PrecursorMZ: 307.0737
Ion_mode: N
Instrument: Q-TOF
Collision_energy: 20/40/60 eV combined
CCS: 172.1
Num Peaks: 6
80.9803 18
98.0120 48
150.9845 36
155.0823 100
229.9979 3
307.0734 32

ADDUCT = [M-H]-
CANDIDATE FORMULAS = C12H15F3N2O2S (+1.1 ppm), C10H12N8O2S (+1.9 ppm), C12H21ClN2OS2 (+8.4 ppm); 66 CHNOPSFCl formulas within 10 ppm
FORMULA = C12H15F3N2O2S
SMILES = CC(C)(C)C(NC(=O)c1cscc1C(F)(F)F)C(N)=O
NAME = (2S)-3,3-dimethyl-2-{[4-(trifluoromethyl)thiophen-3-yl]formamido}butanamide
